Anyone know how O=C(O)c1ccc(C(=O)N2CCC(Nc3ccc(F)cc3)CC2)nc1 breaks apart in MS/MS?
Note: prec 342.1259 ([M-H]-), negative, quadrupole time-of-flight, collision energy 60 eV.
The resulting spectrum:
{76.0190; 3 [C5H2N-] / 90.0347; 5 [C6H4N-] / 95.0308; 8 [C6H4F-] / 110.0417; 87 [C6H5FN-] / 134.0407; 37 [C8H5FN-] / 136.0567; 100 [C8H7FN-] / 162.0719; 9 [C10H9FN-] / 193.1143; 4 [C11H14FN2-]}
CCS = 195.9
